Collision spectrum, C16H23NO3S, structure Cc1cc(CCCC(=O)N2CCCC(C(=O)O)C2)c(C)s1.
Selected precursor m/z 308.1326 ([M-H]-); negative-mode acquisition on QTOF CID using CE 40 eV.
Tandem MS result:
peak_mz  rel_int  assignment
70.0298  2  C3H4NO-
126.0928  17  C7H12NO-
128.0719  100  C6H10NO2-
138.0924  3  C8H12NO-
153.0739  7  C9H13S-
196.0809  3  C10H14NOS-
264.1434  6  C15H22NOS-
CCS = 176.9
